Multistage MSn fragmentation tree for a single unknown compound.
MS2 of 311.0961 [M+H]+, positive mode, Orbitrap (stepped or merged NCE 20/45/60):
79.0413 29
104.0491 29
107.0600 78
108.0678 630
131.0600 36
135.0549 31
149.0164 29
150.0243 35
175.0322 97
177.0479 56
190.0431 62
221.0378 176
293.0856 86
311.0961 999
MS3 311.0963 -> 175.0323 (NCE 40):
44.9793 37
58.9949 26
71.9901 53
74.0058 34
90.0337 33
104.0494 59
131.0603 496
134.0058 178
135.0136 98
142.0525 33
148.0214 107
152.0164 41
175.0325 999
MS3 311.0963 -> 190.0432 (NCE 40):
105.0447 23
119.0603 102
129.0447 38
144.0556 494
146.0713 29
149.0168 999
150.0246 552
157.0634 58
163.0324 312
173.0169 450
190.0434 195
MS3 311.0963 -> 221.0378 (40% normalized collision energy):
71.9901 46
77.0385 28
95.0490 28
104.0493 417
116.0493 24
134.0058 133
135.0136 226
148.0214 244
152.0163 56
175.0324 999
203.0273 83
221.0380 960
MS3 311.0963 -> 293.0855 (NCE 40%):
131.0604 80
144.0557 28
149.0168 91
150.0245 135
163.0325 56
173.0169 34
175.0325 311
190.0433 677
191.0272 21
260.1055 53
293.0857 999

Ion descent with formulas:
C16H15N4OS+ -(C7H8N2O)-> C9H7N2S+
C16H15N4OS+ -(C7H7NO)-> C9H8N3S+
C16H15N4OS+ -(H2O)-> C16H13N4S+
formula: C16H14N4OS
smiles: O=C(NCc1ccncc1)c1csc(Nc2ccccc2)n1
